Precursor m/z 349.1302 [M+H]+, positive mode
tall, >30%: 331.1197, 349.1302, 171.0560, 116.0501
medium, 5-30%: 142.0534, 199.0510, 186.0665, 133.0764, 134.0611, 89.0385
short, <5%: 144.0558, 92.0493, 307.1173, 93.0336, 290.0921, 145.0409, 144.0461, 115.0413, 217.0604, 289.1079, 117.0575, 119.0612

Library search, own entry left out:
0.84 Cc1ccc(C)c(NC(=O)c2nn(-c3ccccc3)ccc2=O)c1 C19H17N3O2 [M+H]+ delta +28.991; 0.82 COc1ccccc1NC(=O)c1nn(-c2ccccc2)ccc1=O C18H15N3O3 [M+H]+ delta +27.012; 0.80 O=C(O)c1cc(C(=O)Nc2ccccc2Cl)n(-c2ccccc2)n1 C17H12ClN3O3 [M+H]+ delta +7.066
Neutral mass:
348.1222
Formula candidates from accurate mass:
C19H16N4O3 (+2.0 ppm), C12H21FN6OS2 (+7.7 ppm), C24H16N2O (-9.6 ppm); 87 CHNOPSFCl formulas within 10 ppm
Molecular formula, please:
C19H16N4O3
SMILES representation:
C(C)(=O)Nc1ccc(NC(=O)c2nn(-c3ccccc3)ccc2=O)cc1
Which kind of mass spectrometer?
Bruker timsTOF Pro 2
Which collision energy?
20/40/60 eV combined
CCS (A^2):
257.6
